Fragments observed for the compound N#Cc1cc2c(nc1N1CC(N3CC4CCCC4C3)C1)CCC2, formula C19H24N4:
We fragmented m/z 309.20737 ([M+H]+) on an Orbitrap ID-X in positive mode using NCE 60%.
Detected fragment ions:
+++, >30%: 124.11204. ++, 5-30%: 200.11833	198.10261	186.10271	172.08699	170.07129	150.12773	95.08550	81.06979	58.06511. +, <5%: 184.08701.
